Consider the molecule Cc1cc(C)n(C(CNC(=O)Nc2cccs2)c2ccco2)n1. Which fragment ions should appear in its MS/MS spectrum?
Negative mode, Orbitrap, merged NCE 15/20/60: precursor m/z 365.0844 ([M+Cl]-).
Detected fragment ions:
[
329.1074  100
41.9980  75
141.0121  50
]
